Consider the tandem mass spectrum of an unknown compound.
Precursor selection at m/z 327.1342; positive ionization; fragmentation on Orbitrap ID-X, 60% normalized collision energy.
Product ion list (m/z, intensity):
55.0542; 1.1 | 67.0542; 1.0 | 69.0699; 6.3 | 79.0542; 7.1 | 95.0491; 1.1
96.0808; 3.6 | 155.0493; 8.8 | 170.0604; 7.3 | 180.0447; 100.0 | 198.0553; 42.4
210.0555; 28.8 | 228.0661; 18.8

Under [M+H]+, neutral M equals 327.1342 - 1.0073 = 326.1269 Da.
Candidates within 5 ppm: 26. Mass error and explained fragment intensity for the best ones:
C10H20ClFN6O3 -0.1 ppm, 96%
C9H20FN6O4P +0.5 ppm, 100%
C18H18N2O4 +0.8 ppm, 100%
C11H18N8O2S -1.3 ppm, 37%
C10H19F5N2O4 +1.3 ppm, 57%
Rather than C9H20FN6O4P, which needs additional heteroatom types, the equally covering C18H18N2O4 is selected (+0.8 ppm, RDBE 11).
Consistent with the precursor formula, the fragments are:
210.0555 C13H8NO2+, loss of C5H11NO2
198.0553 C12H8NO2+, loss of C6H11NO2
180.0447 C12H6NO+, loss of C6H13NO3
170.0604 C11H8NO+, loss of C7H11NO3
155.0493 C11H7O+, loss of C7H12N2O3
The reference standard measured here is scriptaid, C18H18N2O4, O=C(CCCCCN1C(=O)c2cccc3cccc(c23)C1=O)NO.
